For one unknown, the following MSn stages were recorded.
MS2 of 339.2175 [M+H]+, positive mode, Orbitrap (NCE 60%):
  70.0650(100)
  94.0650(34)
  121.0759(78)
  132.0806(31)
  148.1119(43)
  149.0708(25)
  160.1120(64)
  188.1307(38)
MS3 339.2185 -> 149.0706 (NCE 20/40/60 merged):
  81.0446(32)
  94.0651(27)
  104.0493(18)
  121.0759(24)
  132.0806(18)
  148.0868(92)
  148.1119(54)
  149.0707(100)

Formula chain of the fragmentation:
C20H27N4O+ -(C12H18N2)-> C8H9N2O+
1. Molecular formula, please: C20H26N4O
2. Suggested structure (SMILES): Cc1cccc(N2CCN(C(=O)C3CCc4cncn4C3)CC2)c1C
